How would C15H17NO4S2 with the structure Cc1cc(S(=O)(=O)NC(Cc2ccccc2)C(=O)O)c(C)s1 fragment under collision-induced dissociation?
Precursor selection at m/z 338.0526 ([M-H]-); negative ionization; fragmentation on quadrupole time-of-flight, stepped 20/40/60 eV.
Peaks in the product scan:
m/z=79.980 | y=5 | label=H2NO2S-
m/z=111.027 | y=95 | label=C6H7S-
m/z=174.990 | y=100 | label=C6H7O2S2-
m/z=190.000 | y=39 | label=C6H8NO2S2-
m/z=338.052 | y=76 | label=C15H16NO4S2-
CCS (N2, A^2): 188.1
